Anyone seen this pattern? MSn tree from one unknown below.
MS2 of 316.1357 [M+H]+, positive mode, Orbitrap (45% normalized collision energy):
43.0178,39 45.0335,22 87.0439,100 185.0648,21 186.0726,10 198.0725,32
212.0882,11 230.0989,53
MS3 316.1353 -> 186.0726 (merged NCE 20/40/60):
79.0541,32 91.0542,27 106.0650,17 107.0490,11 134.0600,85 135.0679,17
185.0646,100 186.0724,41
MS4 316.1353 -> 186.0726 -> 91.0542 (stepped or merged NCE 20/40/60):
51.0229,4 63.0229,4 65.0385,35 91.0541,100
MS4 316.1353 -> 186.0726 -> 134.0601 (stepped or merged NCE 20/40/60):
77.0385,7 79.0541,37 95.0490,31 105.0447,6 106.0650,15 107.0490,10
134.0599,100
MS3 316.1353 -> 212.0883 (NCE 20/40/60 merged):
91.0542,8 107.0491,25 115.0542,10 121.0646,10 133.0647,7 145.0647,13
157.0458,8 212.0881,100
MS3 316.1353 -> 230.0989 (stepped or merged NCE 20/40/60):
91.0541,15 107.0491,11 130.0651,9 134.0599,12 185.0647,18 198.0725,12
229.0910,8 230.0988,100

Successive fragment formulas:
C15H20F2NO4+ -(C6H10O3)-> C9H10F2NO+ -(C2H3F2NO)-> C7H7+
C15H20F2NO4+ -(C6H10O3)-> C9H10F2NO+ -(CH2F2)-> C8H8NO+
C15H20F2NO4+ -(C4H8O3)-> C11H12F2NO+
C15H20F2NO4+ -(C4H6O2)-> C11H14F2NO2+
{"formula": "C15H19F2NO4", "smiles": "O=C(O)CCCN1CCOC(c2ccc(OC(F)F)cc2)C1"}
